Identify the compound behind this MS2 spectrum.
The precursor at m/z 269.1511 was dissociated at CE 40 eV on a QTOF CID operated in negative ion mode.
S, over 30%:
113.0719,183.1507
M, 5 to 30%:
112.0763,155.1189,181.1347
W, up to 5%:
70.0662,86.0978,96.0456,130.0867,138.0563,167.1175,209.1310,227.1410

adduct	[M-H]-
formula	C13H22N2O4
rdbe	4
smiles	CC(=O)N1CCCC1C(=O)NC(C)(C)CCC(=O)O
